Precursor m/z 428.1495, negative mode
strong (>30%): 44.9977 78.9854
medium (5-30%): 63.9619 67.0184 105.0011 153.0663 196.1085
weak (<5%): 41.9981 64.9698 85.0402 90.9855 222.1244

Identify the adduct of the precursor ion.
[M+HCOO]-
Molecular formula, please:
C17H25N3O5S
What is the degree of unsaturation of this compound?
7
Inferred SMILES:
C(=O)(c1ccco1)N1CCCCC1C(=O)NCCN1CCS(=O)(=O)CC1
Instrument:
Orbitrap ID-X
Energy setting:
60% (normalized)
